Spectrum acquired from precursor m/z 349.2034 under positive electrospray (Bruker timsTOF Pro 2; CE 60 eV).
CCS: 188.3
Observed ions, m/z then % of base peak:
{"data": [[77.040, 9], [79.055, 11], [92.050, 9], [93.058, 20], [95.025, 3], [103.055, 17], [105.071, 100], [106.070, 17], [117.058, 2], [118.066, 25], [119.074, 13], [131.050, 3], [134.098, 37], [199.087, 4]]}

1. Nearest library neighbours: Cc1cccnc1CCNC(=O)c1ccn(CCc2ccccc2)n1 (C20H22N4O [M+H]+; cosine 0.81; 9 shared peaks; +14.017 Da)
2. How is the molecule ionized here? [M+H]+
3. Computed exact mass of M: 348.1950
4. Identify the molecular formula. C21H24N4O
5. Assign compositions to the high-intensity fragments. 134.098 C9H12N+; 119.074 C8H9N+; 118.066 C8H8N+; 105.071 C8H9+; 103.055 C8H7+
6. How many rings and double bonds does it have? 12
7. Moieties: amide; benzene ring; pyridine; pyrazole
8. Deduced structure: CC(C)(CNC(=O)c1ccn(CCc2ccccc2)n1)c1ccccn1
